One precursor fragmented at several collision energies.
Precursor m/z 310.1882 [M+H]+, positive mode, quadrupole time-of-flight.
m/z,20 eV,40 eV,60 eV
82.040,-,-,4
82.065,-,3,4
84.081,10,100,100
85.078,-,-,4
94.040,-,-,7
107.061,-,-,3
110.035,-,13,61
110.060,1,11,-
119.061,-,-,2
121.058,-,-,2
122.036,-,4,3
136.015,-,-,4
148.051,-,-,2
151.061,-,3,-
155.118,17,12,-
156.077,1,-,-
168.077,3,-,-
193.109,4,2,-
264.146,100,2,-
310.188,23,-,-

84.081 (C5H10N+) becomes the base peak at high energy, while 264.146 (C12H18N5O2+) holds that role at low energy.
Give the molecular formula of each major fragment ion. 264.146 C12H18N5O2+; 155.118 C8H15N2O+; 110.060 C6H8NO+; 110.035 C4H4N3O+; 84.081 C5H10N+. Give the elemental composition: C14H23N5O3. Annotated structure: CCNC(=O)N1CCC(n2cnc(C(=O)OCC)c2N)CC1.
